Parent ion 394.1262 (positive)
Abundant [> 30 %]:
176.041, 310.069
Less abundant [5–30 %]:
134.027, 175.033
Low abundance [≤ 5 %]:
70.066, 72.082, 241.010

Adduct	[M+H]+
Formula	C18H23N3O3S2
Fragments	310.069 C13H16N3O2S2+, 176.041 C9H8N2S+, 175.033 C9H7N2S+, 134.027 C4H8NO2S+
Rdbe	9
Smiles	CCCCC(=O)Nc1nc(-c2ccc(S(=O)(=O)N3CCCC3)cc2)cs1
Instrument	Bruker timsTOF Pro 2
Collision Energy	40 eV
Ccs	205.9
